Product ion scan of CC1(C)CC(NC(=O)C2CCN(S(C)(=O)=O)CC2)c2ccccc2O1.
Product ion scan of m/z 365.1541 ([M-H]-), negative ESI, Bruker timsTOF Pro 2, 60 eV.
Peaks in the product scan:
- above 30% of base peak: 120.046; 118.030; 93.034; 93.998
- 5-30%: 78.973
- below 5%: 78.985
CCS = 188.3
